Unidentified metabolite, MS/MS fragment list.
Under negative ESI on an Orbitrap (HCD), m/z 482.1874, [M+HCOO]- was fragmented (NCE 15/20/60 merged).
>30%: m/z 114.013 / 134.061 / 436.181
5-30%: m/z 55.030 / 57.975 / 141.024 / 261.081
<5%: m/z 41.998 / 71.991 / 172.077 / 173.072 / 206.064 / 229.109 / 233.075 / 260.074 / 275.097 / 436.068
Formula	C23H27N5O2S
Smiles	CCc1cccc(C)c1NC(=O)CSc1nnc(CNC(=O)c2cccc(C)c2)n1C
